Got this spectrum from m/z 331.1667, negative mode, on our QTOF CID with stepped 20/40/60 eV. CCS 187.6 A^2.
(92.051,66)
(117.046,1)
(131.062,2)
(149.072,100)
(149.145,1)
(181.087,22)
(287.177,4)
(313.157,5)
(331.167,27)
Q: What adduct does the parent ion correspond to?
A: [M-H]-
Q: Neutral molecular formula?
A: C18H24N2O4
Q: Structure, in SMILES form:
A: CNC(=O)c1ccc(NC(=O)CC2(C(=O)O)CCCCCC2)cc1
